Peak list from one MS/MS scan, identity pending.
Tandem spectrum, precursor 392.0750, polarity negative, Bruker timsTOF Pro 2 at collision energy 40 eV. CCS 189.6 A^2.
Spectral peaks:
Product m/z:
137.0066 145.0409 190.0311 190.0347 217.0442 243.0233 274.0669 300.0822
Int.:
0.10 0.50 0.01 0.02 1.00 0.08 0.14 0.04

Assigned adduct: [M-H]-. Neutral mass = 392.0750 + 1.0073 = 393.0823 Da.
formula_candidates=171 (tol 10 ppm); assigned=C17H19N3O4S2; error=+1.5 ppm; rdbe=10
Product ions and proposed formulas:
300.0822 C15H14N3O2S-, loss of C2H4O2S
274.0669 C13H12N3O2S-, loss of C4H6O2S
243.0233 C12H7N2O2S-, loss of C5H11NO2S
217.0442 C11H9N2OS-, loss of C6H9NO3S
Annotated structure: N-(4-{[(1,1-dioxo-1lambda6-thiolan-3-yl)(methyl)carbamoyl]methyl}-1,3-thiazol-2-yl)benzamide (C17H19N3O4S2), C1(N(C)C(=O)Cc2csc(NC(=O)c3ccccc3)n2)CCS(=O)(=O)C1
Note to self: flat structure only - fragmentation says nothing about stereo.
